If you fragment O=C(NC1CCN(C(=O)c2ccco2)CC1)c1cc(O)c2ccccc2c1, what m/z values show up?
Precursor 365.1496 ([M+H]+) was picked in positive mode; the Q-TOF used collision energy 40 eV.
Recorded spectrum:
strong (>30%): 171.0447 143.0499
medium (5-30%): 115.0553 95.0139
